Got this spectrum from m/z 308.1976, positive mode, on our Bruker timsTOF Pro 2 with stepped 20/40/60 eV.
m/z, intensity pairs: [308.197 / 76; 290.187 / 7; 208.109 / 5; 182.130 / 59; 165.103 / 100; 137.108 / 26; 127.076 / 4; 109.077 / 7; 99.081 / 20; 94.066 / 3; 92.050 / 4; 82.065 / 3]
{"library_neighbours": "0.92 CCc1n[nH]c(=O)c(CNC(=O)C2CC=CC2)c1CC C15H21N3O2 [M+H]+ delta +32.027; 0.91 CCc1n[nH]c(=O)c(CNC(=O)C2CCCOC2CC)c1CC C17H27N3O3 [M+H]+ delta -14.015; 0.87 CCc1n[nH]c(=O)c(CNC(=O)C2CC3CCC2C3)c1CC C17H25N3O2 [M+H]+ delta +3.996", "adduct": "[M+H]+", "formula": "C16H25N3O3", "fragments": "290.187 C16H24N3O2+; 208.109 C10H14N3O2+; 182.130 C9H16N3O+; 165.103 C9H13N2O+; 137.108 C8H13N2+; 109.077 C6H9N2+; 99.081 C6H11O+; 92.050 C6H6N+", "neutral_losses": "H2O (water) to 290.187", "smiles": "CCc1n[nH]c(=O)c(CNC(=O)C2CCCOC2C)c1CC"}
